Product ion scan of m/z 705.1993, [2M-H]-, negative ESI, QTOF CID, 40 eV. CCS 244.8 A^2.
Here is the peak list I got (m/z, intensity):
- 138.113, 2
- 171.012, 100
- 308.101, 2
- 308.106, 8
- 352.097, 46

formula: C15H19N3O5S
smiles: CCCCc1cc(NS(=O)(=O)c2ccc(OC)c(C(=O)O)c2)[nH]n1
